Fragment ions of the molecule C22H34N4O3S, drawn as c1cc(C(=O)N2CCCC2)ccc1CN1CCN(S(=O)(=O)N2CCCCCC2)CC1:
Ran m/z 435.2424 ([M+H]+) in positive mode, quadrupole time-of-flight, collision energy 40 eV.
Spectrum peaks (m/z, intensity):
**S (> 30 %)** 188.1085
**M (5–30 %)** 91.0556	160.1130
CCS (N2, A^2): 213.4
